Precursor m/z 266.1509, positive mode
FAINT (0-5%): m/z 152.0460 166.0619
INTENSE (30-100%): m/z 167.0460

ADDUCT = [M+H]+
FORMULA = C13H19N3O3
PRECURSOR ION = C13H20N3O3+
FRAGMENTS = 167.0460 C7H7N2O3+
SMILES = COc1ncnc(OC)c1C(=O)N1CCC1C(C)C
NAME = 4,6-dimethoxy-5-[2-(propan-2-yl)azetidine-1-carbonyl]pyrimidine
INSTRUMENT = Bruker timsTOF Pro 2
COLLISION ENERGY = 40 eV
CCS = 156.8
